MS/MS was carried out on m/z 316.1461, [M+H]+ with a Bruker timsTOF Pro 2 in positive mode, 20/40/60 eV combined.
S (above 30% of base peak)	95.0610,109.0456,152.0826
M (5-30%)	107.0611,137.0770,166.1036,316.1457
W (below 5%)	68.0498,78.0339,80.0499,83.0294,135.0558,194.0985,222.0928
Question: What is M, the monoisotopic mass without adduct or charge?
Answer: 315.1383
Question: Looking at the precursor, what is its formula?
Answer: C17H19FN3O2+
Question: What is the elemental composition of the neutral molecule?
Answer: C17H18FN3O2
Question: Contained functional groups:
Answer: amide; benzene ring; pyridine; aryl fluoride
Question: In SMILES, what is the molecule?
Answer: N(CC(=O)Nc1cccnc1)C(=O)C(CC)c1ccc(F)cc1
Question: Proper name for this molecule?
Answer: 2-(4-fluorophenyl)-N-{[(pyridin-3-yl)carbamoyl]methyl}butanamide
